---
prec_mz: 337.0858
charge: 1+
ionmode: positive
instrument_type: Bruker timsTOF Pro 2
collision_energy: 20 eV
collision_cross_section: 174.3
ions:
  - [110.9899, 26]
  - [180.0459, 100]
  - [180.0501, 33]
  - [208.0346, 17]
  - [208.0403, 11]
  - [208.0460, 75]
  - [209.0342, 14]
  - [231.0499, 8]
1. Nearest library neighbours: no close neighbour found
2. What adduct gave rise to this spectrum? [M+H]+
3. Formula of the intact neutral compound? C15H16N2O5S
4. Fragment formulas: 110.9899 C5H3OS+
5. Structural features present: carboxylic acid, sulfonamide, benzene ring, piperidine
6. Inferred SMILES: N1(S(=O)(=O)c2ccccc2-c2ccno2)CCCCC1C(=O)O
7. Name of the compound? 1-[2-(1,2-oxazol-5-yl)benzenesulfonyl]piperidine-2-carboxylic acid
